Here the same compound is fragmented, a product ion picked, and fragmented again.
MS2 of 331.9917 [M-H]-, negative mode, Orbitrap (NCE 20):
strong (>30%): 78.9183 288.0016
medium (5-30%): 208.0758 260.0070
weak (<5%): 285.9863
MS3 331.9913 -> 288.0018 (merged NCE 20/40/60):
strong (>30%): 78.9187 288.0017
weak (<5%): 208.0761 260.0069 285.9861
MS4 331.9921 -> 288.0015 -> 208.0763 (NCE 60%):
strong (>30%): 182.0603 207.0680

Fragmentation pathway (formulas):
C15H11BrNO3- -(CO2)-> C14H11BrNO- -(BrH)-> C14H10NO-
Which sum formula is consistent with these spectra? C15H12BrNO3
Chemotaxonomic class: Benzophenones
Structural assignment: Nc1c(CC(=O)O)cccc1C(=O)c1ccc(Br)cc1
Identity: Bromfenac
